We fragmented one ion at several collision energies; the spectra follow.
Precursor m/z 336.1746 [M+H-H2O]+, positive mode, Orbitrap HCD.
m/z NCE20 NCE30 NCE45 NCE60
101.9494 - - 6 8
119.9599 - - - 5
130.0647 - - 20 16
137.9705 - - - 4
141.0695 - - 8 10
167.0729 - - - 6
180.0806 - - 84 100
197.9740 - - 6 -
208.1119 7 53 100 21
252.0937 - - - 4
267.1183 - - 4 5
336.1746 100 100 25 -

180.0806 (C13H10N+) becomes the base peak at high energy, while 336.1746 (C25H22N+) holds that role at low energy.
Write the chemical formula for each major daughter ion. 208.1119 C15H14N+, 180.0806 C13H10N+, 141.0695 C11H9+. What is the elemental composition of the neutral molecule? C25H23NO. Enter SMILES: OC(c1ccc2ccccc2c1)(c1ccc2ccccc2c1)C1CCCN1. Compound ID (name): (R)-DI-2-NAPHTHYLPROLINOL.
